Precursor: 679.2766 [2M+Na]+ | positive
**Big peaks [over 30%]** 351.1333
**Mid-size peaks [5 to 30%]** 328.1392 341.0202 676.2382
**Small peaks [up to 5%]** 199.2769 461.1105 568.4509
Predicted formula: C18H20N2O4. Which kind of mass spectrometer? Bruker timsTOF Pro 2. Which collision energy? 20/40/60 eV combined. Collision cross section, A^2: 239.8.
